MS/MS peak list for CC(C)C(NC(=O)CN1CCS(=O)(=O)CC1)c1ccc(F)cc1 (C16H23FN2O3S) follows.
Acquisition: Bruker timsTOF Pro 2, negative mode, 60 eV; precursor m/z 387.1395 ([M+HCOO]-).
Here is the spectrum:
(63.962,0.21) (O2S-)
(78.986,1.00) (CH3O2S-)
(95.029,0.09)
(95.031,0.14) (C6H4F-)
(149.028,0.08)
(180.070,0.68)
(181.078,0.17) (C9H10FN2O-)
(223.124,0.57)
Collision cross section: 187.7
